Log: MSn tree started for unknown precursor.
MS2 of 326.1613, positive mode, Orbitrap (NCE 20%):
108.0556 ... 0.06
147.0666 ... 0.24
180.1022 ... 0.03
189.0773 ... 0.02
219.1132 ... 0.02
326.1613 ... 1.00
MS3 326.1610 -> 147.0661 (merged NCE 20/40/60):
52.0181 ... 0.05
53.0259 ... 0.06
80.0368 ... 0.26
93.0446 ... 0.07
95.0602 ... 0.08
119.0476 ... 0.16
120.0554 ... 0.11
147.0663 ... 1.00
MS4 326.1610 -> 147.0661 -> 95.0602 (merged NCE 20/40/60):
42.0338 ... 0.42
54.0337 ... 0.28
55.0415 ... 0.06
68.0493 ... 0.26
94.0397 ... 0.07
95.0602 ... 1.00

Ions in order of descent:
C17H20N5O2+ -(C10H13NO2)-> C7H7N4+ -(C2N2)-> C5H7N2+
Q: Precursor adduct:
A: [M+H]+
Q: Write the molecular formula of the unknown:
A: C17H19N5O2
Q: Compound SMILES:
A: COc1ccc(NC(=O)CCNc2cnc3cnccn23)c(C)c1
Q: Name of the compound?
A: 3-({IMIDAZO[1,2-A]PYRAZIN-3-YL}AMINO)-N-(4-METHOXY-2-METHYLPHENYL)PROPANAMIDE
